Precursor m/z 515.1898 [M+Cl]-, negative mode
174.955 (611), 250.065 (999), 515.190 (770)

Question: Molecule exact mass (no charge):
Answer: 480.2195
Question: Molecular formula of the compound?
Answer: C26H32N4O3S
Question: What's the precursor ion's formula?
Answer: C26H32ClN4O3S-
Question: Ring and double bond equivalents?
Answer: 13
Question: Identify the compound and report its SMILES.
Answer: O=C(Nc1c(C)cc(C)cc1C)C1CCN(S(=O)(=O)c2c(C)nn(-c3ccccc3)c2C)CC1
Question: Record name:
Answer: 1-[(3,5-DIMETHYL-1-PHENYL-1H-PYRAZOL-4-YL)SULFONYL]-N-(2,4,6-TRIMETHYLPHENYL)PIPERIDINE-4-CARBOXAMIDE
Question: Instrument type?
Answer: Orbitrap ID-X
Question: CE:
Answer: stepped or merged NCE 15/20/60
